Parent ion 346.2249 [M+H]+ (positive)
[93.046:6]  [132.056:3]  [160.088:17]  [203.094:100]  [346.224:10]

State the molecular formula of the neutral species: C18H27N5O2
Precursor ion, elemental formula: C18H28N5O2+
Main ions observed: 203.094 C10H11N4O+; 160.088 C9H10N3+; 93.046 C5H5N2+
Output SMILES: CC1(C)CN(C(=O)NCCCc2nnc3ccccn23)CC(C)(C)O1
Give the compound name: 2,2,6,6-tetramethyl-N-(3-{[1,2,4]triazolo[4,3-a]pyridin-3-yl}propyl)morpholine-4-carboxamide
Instrument: Bruker timsTOF Pro 2
Energy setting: stepped 20/40/60 eV
Collision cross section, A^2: 189.6
